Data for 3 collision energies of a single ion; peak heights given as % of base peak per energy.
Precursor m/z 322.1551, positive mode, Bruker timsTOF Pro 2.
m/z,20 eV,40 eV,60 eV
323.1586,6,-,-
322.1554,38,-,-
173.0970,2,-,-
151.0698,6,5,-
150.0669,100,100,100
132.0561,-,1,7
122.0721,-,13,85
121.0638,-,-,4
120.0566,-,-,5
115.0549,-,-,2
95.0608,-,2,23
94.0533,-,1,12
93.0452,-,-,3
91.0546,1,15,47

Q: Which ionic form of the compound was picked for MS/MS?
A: [M+H]+
Q: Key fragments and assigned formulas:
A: 150.0669 C7H8N3O+; 122.0721 C6H8N3+; 95.0608 C5H7N2+; 94.0533 C5H6N2+; 91.0546 C7H7+
Q: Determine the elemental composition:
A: C19H19N3O2
Q: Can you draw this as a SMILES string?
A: c1cc2c(cn1)NC(=O)CN2C(=O)CC1CC(c2ccccc2)C1
Q: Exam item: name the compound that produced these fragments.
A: 1-[2-(3-phenylcyclobutyl)acetyl]-1H,2H,3H,4H-pyrido[3,4-b]pyrazin-3-one
